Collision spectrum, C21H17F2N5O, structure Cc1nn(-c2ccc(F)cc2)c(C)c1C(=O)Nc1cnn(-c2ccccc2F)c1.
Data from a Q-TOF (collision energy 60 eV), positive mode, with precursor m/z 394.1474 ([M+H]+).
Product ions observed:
```
95.0295: 12
121.0447: 8
122.0408: 15
128.0501: 8
136.0562: 44
146.0480: 10
148.0561: 45
149.0546: 15
151.0675: 8
174.0591: 13
177.0508: 17
217.0776: 100
```
